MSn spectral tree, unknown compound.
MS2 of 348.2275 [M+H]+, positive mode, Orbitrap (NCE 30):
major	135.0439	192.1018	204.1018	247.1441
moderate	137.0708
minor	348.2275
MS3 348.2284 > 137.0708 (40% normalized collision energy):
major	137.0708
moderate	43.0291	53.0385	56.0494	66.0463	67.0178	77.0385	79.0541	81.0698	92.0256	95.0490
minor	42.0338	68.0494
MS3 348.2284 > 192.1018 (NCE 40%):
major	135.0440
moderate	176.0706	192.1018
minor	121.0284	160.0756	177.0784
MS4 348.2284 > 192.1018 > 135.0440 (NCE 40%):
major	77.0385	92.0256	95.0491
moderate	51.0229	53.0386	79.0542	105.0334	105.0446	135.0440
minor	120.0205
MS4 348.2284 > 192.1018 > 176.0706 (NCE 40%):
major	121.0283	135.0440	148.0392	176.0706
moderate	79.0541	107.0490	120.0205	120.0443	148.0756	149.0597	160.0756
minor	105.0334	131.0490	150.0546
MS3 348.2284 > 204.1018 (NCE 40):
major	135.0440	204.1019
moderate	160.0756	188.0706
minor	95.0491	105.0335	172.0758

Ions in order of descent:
C19H30N3O3+ -(C12H21NO2)-> C7H9N2O+
C19H30N3O3+ -(C8H16N2O)-> C11H14NO2+ -(C3H7N)-> C8H7O2+
C19H30N3O3+ -(C8H16N2O)-> C11H14NO2+ -(CH4)-> C10H10NO2+
C19H30N3O3+ -(C7H16N2O)-> C12H14NO2+
FORMULA	C19H29N3O3
SMILES	CCN(CC)C(=O)CN1CCCN(C(=O)c2ccccc2OC)CC1
